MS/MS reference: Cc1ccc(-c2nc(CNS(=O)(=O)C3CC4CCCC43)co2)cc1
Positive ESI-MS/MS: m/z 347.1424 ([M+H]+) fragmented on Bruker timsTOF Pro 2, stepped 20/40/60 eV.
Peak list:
peak_mz = [67.055, 91.055, 95.086, 115.055, 117.070, 144.081, 172.076, 189.103, 347.143]
rel = [4, 12, 26, 26, 100, 22, 80, 6, 46]
